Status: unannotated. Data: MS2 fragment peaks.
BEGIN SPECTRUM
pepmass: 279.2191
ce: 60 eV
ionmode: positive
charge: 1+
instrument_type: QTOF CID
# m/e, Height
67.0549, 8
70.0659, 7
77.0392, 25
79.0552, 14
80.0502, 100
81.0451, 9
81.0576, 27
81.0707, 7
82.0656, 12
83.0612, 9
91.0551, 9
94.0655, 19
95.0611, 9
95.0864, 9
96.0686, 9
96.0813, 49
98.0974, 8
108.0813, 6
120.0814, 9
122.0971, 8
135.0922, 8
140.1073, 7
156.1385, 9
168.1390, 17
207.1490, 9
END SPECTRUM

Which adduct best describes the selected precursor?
[M+H]+
Proposed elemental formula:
C15H26N4O
Suggested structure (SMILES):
CC(C)n1cc(CN2CCC(C3CCOC3)CC2)nn1
Known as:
4-(oxolan-3-yl)-1-{[1-(propan-2-yl)-1H-1,2,3-triazol-4-yl]methyl}piperidine
